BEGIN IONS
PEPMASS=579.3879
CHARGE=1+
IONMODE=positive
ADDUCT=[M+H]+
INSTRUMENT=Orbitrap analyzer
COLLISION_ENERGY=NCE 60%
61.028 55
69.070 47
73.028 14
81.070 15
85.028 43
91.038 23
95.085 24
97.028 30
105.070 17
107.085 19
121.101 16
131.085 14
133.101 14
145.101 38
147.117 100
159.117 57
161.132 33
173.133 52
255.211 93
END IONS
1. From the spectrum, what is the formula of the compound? C33H54O8
2. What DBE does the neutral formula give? 7
3. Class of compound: Lipids and lipid-like molecules / Steroids and steroid derivatives
4. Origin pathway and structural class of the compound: Terpenoids > Steroids > Spirostane steroids
5. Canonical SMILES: CC1CCC2(OC1)OC1CC3C4CCC5CC(OC6OC(CO)C(O)C(O)C6O)CCC5(C)C4CCC3(C)C1C2C
6. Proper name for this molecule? TIMOSAPONIN A1
